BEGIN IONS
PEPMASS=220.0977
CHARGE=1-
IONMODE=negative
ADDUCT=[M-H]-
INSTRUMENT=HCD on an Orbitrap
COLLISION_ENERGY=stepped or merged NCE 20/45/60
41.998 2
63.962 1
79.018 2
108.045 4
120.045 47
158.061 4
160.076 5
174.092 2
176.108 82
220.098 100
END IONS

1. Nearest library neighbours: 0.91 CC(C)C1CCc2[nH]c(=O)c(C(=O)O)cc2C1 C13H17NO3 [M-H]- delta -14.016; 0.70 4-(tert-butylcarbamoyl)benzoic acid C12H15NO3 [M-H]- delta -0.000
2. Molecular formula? C12H15NO3
3. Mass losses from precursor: CO2 (carbon dioxide) to 176.108
4. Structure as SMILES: CC1(C)CCc2[nH]c(=O)c(C(=O)O)cc2C1
